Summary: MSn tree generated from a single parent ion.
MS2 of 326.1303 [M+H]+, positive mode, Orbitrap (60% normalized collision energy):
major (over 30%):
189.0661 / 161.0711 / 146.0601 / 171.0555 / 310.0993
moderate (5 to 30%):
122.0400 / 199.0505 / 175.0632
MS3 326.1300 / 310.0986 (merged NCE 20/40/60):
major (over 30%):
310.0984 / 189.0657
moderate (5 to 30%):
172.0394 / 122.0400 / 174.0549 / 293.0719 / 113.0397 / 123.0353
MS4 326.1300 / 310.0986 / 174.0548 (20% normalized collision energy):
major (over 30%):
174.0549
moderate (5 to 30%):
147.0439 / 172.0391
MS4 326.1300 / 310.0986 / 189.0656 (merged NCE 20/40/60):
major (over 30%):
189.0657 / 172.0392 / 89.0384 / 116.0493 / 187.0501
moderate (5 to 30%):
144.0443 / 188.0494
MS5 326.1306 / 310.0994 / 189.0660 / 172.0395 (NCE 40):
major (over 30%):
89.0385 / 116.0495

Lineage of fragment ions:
C18H17FN3O2+, minus CH4 gives C17H13FN3O2+
{"formula": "C18H16FN3O2", "smiles": "COc1cc2c(cc1OC)-c1[nH]nc(Nc3cccc(F)c3)c1C2"}
